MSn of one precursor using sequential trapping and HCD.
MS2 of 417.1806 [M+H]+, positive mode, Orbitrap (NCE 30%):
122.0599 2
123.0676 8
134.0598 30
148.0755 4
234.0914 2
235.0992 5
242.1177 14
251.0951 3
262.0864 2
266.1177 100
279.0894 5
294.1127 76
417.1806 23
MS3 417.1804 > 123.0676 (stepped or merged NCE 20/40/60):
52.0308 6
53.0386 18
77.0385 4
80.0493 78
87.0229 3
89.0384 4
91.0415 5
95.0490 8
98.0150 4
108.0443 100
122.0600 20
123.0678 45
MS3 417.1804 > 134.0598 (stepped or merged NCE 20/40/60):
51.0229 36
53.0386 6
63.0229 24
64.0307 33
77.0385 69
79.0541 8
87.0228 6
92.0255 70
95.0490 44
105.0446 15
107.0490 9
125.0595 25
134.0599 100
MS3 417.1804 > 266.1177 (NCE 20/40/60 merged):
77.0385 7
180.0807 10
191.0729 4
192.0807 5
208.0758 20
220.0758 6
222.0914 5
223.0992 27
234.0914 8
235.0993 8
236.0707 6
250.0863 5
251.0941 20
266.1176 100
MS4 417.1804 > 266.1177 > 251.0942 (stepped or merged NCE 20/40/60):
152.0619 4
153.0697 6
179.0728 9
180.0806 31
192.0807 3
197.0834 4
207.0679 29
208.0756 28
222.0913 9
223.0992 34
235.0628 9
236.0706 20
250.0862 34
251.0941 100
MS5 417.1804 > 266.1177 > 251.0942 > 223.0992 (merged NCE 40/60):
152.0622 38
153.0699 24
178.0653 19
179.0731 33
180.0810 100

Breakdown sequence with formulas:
C25H25N2O4+ -(C18H16NO3)-> C7H9NO+
C25H25N2O4+ -(C17H17NO3)-> C8H8NO+
C25H25N2O4+ -(C8H9NO2)-> C17H16NO2+ -(CH3)-> C16H13NO2+ -(CO)-> C15H13NO+
- MolecularFormula: C25H24N2O4
- Please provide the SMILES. COc1ccc(NC2=CC(c3cccc(OC)c3)N(c3ccc(OC)cc3)C2=O)cc1
